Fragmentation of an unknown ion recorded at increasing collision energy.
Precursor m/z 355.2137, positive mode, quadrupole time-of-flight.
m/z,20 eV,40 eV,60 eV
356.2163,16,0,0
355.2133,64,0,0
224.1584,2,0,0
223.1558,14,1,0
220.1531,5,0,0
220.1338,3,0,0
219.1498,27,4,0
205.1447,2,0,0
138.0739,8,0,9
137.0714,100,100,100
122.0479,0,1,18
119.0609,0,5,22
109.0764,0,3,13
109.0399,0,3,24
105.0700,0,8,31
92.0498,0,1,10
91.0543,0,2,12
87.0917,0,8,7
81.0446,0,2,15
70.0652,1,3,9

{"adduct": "[M+H]+", "fragments": "223.1558 C11H19N4O+; 219.1498 C13H19N2O+; 137.0714 C7H9N2O+; 122.0479 C6H6N2O+; 119.0609 C7H7N2+; 109.0764 C6H9N2+; 109.0399 C5H5N2O+; 105.0700 C8H9+", "formula": "C20H26N4O2", "smiles": "C1C(NC(=O)c2cn[nH]c2C(C)C)CCN1C(=O)CCc1ccccc1"}
